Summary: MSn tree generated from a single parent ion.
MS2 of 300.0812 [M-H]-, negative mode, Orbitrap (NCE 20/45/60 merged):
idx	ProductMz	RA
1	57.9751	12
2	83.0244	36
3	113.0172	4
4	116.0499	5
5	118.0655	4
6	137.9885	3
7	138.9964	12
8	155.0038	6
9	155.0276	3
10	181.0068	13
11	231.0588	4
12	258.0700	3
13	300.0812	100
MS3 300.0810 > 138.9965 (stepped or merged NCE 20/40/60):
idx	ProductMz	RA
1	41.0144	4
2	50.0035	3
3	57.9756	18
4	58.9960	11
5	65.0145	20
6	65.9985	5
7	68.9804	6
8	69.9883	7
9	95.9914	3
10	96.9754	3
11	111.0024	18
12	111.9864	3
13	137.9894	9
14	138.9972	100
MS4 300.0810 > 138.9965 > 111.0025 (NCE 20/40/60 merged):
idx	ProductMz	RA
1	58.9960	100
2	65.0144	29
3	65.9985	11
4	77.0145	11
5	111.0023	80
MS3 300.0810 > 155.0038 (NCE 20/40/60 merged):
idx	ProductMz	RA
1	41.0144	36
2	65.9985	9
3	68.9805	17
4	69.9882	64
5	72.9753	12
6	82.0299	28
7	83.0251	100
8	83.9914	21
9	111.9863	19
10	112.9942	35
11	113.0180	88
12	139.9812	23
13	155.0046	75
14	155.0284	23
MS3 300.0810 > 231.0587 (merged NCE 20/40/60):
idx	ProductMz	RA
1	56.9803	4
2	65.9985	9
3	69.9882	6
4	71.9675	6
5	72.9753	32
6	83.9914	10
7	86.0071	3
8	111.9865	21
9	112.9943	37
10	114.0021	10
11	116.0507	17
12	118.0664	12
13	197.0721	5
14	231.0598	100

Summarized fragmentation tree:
C15H14N3O2S- -(C10H11NO)-> C5H3N2OS- -(CO)-> C4H3N2S-
C15H14N3O2S- -(C3H3NO)-> C12H11N2OS-
Which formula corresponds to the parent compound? C15H15N3O2S
Can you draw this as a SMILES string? CC(=O)Nc1nc(CC(=O)N2CCc3ccccc32)cs1
